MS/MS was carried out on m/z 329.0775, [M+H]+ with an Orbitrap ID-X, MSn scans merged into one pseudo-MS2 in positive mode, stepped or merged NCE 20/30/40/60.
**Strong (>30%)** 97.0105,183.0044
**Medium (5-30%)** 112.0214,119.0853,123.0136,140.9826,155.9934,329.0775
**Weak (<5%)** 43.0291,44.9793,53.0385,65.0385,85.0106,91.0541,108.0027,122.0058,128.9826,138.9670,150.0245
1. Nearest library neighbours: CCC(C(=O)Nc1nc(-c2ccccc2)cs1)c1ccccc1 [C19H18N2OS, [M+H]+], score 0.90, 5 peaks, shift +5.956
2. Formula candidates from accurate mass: C14H12ClF3N4 (-0.1 ppm), C17H16N2OS2 (-0.6 ppm), C9H10ClFN10O (-2.9 ppm), C11H13ClN6O4 (+4.7 ppm); 46 CHNOPSFCl formulas within 5 ppm
3. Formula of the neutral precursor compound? C17H16N2OS2
4. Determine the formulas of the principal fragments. 183.0044 C7H7N2S2+, 119.0853 C9H11+, 91.0541 C7H7+
5. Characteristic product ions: 91.0541 = benzyl/tropylium
6. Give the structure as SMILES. Cc1ccc(CC(=O)Nc2nc(-c3cccs3)cs2)c(C)c1
